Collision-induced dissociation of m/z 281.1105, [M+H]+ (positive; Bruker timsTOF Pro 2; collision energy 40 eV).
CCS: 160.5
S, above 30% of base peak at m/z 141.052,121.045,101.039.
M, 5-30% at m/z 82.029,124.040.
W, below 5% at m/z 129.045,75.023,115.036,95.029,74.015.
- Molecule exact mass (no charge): 280.1023
- What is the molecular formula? C14H14F2N2O2
- Enter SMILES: Cc1noc(C)c1C(=O)NC(C)c1ccc(F)cc1F
